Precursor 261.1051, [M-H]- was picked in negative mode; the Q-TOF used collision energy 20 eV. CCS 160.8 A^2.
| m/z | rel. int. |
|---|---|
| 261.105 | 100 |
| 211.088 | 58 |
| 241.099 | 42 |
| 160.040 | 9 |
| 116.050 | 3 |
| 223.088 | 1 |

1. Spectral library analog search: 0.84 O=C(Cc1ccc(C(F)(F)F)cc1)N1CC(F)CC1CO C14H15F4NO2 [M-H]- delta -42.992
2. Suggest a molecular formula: C14H15FN2O2
3. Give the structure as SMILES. O=C(c1ccc2cc[nH]c2c1)N1CC(F)CC1CO
